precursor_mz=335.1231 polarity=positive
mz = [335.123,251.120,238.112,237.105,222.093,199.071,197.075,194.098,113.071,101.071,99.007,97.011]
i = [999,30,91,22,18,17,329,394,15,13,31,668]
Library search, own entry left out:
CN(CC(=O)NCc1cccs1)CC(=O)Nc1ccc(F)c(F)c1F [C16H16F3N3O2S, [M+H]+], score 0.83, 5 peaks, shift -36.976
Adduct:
[M+H]+
Candidate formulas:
C17H19FN2O2S (+2.1 ppm), C9H16ClFN10O (-6.8 ppm), C13H23Cl2F3N2 (-9.6 ppm); 75 CHNOPSFCl formulas within 10 ppm
Give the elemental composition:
C17H19FN2O2S
Product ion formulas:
251.120 C13H16FN2O2+, 238.112 C12H15FN2O2+, 197.075 C9H13N2OS+, 194.098 C11H13FNO+, 97.011 C5H5S+
Any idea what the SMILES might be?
C1C(c2ccc(F)cc2)OCCN1CC(=O)NCc1cccs1
Which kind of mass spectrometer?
Bruker timsTOF Pro 2
CE:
20 eV
CCS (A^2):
184.2
